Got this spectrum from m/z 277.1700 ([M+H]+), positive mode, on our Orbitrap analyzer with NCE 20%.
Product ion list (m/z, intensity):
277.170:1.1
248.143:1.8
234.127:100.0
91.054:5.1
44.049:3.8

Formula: C19H20N2
Fragments: 234.127 C17H16N+; 91.054 C7H7+; 44.049 C2H6N+
Groups: tertiary amine, benzene ring, indole
Smiles: C1CN(C)Cc2c1n(Cc1ccccc1)c1ccccc21
Name: Mebhydrolin
